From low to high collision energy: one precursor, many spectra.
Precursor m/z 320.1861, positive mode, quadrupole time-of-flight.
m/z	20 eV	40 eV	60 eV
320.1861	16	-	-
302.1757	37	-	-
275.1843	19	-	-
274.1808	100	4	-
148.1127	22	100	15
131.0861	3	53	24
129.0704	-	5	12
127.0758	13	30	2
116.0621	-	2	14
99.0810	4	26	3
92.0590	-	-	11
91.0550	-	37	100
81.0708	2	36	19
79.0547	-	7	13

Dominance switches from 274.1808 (C17H24NO2+) to 91.0550 (C7H7+) across the collision energy range.
{"adduct": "[M+H]+", "fragments": "302.1757 C18H24NO3+; 274.1808 C17H24NO2+; 148.1127 C10H14N+; 131.0861 C10H11+; 129.0704 C10H9+; 127.0758 C7H11O2+; 116.0621 C9H8+; 99.0810 C6H11O+", "formula": "C18H25NO4", "smiles": "c1cccc(C(CC)(CNC(=O)C2CCOC(C)C2)C(=O)O)c1"}
